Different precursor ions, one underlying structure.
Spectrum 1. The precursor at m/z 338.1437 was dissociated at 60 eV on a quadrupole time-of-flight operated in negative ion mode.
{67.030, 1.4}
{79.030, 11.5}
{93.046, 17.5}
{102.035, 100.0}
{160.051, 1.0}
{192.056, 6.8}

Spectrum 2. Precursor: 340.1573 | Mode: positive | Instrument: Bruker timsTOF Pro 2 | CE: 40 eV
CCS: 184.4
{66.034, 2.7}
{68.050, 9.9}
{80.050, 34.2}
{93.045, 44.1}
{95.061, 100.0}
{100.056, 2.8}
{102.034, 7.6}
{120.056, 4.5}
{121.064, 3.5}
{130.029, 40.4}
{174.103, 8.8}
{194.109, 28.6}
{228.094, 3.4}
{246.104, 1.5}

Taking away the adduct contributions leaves 339.1510 from 338.1437 as [M-H]-; 339.1500 from 340.1573 as [M+H]+.
Molecular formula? C18H18FN5O
Peak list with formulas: from the [M-H]- precursor, 102.035 C7H4N-; 79.030 C4H3N2-
In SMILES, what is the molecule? N#Cc1cccc(C(=O)NCC2CC(F)CN2Cc2cncnc2)c1
Name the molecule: 3-cyano-N-{[(2S,4S)-4-fluoro-1-[(pyrimidin-5-yl)methyl]pyrrolidin-2-yl]methyl}benzamide
